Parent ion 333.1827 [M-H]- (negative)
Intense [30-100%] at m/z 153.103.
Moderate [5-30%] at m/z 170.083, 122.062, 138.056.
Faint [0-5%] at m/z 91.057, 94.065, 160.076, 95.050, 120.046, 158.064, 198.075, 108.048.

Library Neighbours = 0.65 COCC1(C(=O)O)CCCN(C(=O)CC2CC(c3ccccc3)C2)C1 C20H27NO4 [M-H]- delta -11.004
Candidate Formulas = C18H26N2O4 (+2.2 ppm), C17H29F2O2P (+7.9 ppm), C13H24F2N6O2 (-8.7 ppm), C16H25F3N2O2 (+9.5 ppm); 28 CHNOPSFCl formulas within 10 ppm
Formula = C18H26N2O4
Precursor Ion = C18H25N2O4-
Groups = carboxylic acid, amide, methoxy, tertiary amine, benzene ring, pyrrolidine
Smiles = COCC1(C(=O)O)CCCN1CC(=O)N(C)Cc1ccccc1C
Name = 2-(methoxymethyl)-1-({methyl[(2-methylphenyl)methyl]carbamoyl}methyl)pyrrolidine-2-carboxylic acid
Instrument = Bruker timsTOF Pro 2
Collision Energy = 40 eV
Ccs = 179.8
